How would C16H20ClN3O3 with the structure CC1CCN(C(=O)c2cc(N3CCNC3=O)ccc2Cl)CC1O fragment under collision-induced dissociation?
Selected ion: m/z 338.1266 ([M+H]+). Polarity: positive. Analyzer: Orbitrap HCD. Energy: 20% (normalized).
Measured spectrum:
Mz = [98.0963, 223.0267, 252.0533, 320.1158, 338.1260]
ab = [9, 100, 3, 27, 27]
ion = ["C6H12N+", "C10H8ClN2O2+", "C11H11ClN3O2+", "C16H19ClN3O2+", "C16H21ClN3O3+"]
